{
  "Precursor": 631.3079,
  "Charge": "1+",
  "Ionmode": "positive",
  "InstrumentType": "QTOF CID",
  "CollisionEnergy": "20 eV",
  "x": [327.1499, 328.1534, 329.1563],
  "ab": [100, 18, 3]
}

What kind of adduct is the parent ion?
[2M+Na]+
Candidate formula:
C14H22F2N2O3
